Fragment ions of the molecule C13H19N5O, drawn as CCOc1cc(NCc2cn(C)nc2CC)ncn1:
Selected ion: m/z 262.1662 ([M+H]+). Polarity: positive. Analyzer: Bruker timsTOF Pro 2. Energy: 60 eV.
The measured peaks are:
strong (>30%): 123.0925 [C7H11N2+] 95.0608 [C5H7N2+]
medium (5-30%): 108.0689 [C6H8N2+] 80.0495 [C5H6N+] 82.0653 67.0415 107.0606 [C6H7N2+] 81.0579 68.0501 97.0759 [C5H9N2+] 83.0610 [C4H7N2+] 94.0651 [C6H8N+]
CCS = 164.3
